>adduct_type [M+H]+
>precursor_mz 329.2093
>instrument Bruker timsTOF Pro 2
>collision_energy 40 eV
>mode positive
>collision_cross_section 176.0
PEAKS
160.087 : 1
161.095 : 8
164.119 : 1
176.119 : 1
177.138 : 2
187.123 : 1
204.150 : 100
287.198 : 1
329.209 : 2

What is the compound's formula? C17H24N6O. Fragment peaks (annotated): 204.150 C12H18N3+. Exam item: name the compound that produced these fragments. N-{1-[1-(6-butylpyrimidin-4-yl)pyrrolidin-3-yl]-1H-pyrazol-3-yl}acetamide. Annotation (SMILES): CCCCc1cc(N2CCC(n3ccc(NC(C)=O)n3)C2)ncn1.
